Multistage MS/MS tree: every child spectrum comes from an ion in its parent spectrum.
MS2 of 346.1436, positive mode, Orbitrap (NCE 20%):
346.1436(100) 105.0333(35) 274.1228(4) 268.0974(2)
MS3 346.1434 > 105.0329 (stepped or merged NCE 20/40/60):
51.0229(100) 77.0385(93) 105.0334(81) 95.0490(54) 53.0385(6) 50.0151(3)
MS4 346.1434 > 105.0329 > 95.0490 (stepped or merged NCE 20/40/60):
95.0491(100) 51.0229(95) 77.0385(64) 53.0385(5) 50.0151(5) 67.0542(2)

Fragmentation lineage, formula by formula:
C22H20NO3+ -(C15H15NO2)-> C7H5O+
- Precursor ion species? [M+H]+
- what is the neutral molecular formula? C22H19NO3
- Translate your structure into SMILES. CCOC(=O)c1ccc(N(C(=O)c2ccccc2)c2ccccc2)cc1
- Record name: ethyl 4-(benzoylanilino)benzoate
